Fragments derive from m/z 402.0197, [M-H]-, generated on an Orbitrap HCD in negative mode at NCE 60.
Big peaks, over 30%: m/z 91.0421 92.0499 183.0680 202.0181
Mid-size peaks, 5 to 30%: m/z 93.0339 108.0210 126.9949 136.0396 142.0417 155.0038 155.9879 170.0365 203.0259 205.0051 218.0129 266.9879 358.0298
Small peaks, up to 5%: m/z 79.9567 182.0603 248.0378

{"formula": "C19H14ClNO5S", "smiles": "O=C(O)c1cccc(NS(=O)(=O)c2ccc(Oc3ccccc3Cl)cc2)c1"}
